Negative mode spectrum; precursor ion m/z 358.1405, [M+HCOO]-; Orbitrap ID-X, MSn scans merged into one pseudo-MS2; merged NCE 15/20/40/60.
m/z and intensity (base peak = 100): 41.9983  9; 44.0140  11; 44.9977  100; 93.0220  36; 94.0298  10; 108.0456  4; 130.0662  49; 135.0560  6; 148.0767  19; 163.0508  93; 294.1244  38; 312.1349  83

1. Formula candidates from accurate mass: C15H21F2N3S (-0.4 ppm), C17H19N3O3 (-1.1 ppm), C8H21FN7O3P (-1.5 ppm), C12H19F4N3O2 (+3.1 ppm), C17H22ClF2N (+4.5 ppm); 18 CHNOPSFCl formulas within 5 ppm
2. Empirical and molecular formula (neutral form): C17H19N3O3
3. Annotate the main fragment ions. 312.1349 C17H18N3O3-; 294.1244 C17H16N3O2-; 163.0508 C8H7N2O2-; 148.0767 C9H10NO-; 130.0662 C9H8N-; 94.0298 C5H4NO-; 93.0220 C5H3NO-; 44.0140 CH2NO-
4. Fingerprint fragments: 41.9983 = cyanate
5. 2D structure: OC1Cc2ccccc2C1NC(=O)NCc1ccnc(OC)c1
